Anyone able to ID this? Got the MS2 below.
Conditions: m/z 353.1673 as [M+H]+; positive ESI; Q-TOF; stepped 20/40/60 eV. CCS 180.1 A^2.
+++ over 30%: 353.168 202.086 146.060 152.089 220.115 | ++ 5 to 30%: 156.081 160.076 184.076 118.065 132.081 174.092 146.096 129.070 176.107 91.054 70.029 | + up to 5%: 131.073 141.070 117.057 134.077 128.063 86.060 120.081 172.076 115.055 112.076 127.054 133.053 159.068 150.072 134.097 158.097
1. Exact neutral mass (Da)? 352.1598
2. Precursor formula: C18H23F2N2O3+
3. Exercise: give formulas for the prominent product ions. 220.115 C10H16F2NO2+, 202.086 C12H12NO2+, 156.081 C11H10N+, 152.089 C6H12F2NO+, 146.060 C9H8NO+
4. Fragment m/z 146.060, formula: C9H8NO+
5. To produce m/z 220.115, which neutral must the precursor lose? C8H7NO
6. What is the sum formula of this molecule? C18H22F2N2O3
7. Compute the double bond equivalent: 8
8. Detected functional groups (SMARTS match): amide; lactam; benzene ring; morpholine
9. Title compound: 5-{4-[3-(2,2-difluoroethyl)morpholin-4-yl]-4-oxobutyl}-2,3-dihydro-1H-indol-2-one
10. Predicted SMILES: O=C1Cc2cc(CCCC(=O)N3CCOCC3CC(F)F)ccc2N1
